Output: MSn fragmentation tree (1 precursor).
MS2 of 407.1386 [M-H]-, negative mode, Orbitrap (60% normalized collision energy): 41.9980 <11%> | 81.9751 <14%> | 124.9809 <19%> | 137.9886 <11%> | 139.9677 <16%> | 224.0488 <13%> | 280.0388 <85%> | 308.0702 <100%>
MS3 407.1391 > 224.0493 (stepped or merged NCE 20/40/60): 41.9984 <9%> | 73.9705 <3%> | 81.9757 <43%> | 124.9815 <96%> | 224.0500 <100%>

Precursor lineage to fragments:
C18H23N4O5S- -(C9H13NO3)-> C9H10N3O2S-
- Molecular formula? C18H24N4O5S
- What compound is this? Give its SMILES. c12[nH]c(=O)n(CCCC)c(=O)c1nsc2C(=O)N1CCC(C(=O)OCC)CC1
